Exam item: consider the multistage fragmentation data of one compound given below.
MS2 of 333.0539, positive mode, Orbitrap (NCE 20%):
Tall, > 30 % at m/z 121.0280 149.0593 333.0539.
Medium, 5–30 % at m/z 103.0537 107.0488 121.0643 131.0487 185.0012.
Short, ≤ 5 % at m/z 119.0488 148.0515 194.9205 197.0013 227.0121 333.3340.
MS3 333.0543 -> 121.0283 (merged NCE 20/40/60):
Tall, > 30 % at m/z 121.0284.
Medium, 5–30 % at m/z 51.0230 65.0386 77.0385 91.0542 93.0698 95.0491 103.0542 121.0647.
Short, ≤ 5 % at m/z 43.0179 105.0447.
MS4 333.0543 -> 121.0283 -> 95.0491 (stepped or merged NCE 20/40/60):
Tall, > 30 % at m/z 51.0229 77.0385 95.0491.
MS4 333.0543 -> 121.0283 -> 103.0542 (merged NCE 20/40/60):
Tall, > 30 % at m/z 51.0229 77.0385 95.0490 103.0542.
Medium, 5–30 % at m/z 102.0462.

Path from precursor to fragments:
C15H13N2O5S+ -(C8H8N2O3S)-> C7H5O2+
{"adduct": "[M+H]+", "formula": "C15H12N2O5S", "smiles": "O=c1c2sccc2n(CC2COc3ccccc3O2)c(=O)n1O"}
